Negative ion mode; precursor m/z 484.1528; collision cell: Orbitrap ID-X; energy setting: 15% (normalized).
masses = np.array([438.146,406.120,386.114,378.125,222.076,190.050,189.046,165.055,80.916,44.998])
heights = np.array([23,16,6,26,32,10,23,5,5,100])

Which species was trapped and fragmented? [M+HCOO]-. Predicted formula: C23H22FN3O5. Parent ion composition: C24H23FN3O7-. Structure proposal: COc1cc(C(C)=O)ccc1OCC(=O)NCCn1nc(-c2ccc(F)cc2)ccc1=O.
